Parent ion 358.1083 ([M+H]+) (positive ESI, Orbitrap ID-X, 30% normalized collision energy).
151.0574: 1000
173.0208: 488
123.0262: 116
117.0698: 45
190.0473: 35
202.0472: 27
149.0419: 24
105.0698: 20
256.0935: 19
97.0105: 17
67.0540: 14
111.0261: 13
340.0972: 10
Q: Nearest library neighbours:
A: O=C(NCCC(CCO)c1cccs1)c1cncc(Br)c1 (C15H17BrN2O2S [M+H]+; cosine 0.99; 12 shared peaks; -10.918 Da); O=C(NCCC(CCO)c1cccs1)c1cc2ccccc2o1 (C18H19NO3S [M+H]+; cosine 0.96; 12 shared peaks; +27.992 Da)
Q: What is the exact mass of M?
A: 357.1010
Q: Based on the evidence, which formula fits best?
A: C17H18F3NO2S
Q: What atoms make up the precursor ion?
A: C17H19F3NO2S+
Q: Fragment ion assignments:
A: 190.0473 C8H7F3NO+; 173.0208 C8H4F3O+; 151.0574 C9H11S+; 123.0262 C7H7S+
Q: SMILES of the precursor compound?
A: O=C(NCCC(CCO)c1ccsc1)c1cccc(C(F)(F)F)c1
